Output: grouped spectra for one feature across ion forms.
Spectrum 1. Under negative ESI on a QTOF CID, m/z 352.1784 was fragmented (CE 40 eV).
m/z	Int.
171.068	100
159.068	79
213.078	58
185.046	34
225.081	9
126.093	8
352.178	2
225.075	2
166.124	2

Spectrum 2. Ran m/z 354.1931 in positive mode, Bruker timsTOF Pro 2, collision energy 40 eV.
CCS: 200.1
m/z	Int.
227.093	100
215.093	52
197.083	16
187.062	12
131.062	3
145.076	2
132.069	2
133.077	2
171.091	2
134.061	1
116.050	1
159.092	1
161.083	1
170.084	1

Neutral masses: 353.1857 from 352.1784 as [M-H]-; 353.1858 from 354.1931 as [M+H]+.
Deduce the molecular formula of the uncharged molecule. C19H23N5O2
Peak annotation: from the [M-H]- precursor, 213.078 C11H9N4O-, 185.046 C9H5N4O-, 171.068 C9H7N4-, 159.068 C8H7N4-, 126.093 C7H12NO-
Compound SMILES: O=C(Nc1cc(-c2ccncc2)n[nH]1)C1CN(C(=O)C2CCCCC2)C1
